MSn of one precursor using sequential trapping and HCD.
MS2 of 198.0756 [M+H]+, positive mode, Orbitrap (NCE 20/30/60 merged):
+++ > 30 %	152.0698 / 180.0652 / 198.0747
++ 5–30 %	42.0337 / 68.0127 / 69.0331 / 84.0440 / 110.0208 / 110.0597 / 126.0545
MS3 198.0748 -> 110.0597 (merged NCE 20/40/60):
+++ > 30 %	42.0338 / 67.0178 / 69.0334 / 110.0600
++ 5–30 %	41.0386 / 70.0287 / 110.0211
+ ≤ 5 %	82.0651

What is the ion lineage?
C9H12NO4+ -(C3H4O3)-> C6H8NO+
Which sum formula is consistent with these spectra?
C9H11NO4
Classification:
Organic acids and derivatives > Carboxylic acids and derivatives
Structure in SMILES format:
Cc1cc(O)cc(=O)n1C(C)C(=O)O
